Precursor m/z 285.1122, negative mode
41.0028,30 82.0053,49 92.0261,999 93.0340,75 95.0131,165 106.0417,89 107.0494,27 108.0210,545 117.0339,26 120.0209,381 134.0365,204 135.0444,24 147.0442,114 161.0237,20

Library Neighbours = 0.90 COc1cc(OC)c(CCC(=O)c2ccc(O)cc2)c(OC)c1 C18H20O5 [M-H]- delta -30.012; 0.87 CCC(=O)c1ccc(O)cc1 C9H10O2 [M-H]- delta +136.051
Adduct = [M-H]-
Formula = C17H18O4
Smiles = COc1cccc(OC)c1CCC(=O)c1ccc(O)cc1
Name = Cochinchinenin A
Instrument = Orbitrap ID-X
Collision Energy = NCE 60%
